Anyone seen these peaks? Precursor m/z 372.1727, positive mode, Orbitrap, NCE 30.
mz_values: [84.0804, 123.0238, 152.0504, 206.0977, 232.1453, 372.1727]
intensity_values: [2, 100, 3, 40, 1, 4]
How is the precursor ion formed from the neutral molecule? [M+H]+
Candidate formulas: C20H22FN3O3 (+2.4 ppm), C10H23F2N9O2S (-2.5 ppm), C13H30N3O5PS (+2.8 ppm); 36 CHNOPSFCl formulas within 5 ppm
Provide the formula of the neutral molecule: C20H22FN3O3
What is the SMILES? O=C(NC1CCN(C(=O)c2ccccc2F)CC1)c1onc2c1CCCC2
